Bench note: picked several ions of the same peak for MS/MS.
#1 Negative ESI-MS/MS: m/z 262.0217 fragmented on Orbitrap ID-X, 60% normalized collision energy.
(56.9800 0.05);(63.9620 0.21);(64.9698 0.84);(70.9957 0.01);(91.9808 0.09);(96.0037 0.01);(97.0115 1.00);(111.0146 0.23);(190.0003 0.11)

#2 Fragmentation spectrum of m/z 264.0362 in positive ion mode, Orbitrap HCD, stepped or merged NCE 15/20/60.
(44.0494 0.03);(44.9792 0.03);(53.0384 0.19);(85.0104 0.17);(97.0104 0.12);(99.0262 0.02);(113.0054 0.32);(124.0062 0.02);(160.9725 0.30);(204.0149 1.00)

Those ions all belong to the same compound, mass 263.0290 from 262.0217 as [M-H]-, 263.0289 from 264.0362 as [M+H]+.
{"formula": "C9H13NO4S2", "fragments": "from the [M-H]- precursor, 190.0003 C6H8NO2S2-, 97.0115 C5H5S-, 91.9808 CH2NO2S-, 64.9698 HO2S-, 63.9620 O2S-", "smiles": "S(=O)(=O)(c1ccc(C)s1)N(C)CCC(=O)O"}
